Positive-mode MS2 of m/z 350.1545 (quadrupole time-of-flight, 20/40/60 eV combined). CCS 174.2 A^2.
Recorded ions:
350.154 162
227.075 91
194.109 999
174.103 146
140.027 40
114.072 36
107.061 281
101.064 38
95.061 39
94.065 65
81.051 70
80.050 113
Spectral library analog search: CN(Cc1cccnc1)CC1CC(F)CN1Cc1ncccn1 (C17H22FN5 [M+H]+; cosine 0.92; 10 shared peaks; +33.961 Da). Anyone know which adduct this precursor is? [M+H]+. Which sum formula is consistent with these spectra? C17H21ClFN5. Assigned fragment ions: 194.109 C10H13FN3+, 174.103 C10H12N3+, 107.061 C6H7N2+. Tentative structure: C(c1ccc(Cl)cn1)N(C)CC1CC(F)CN1Cc1ncccn1.
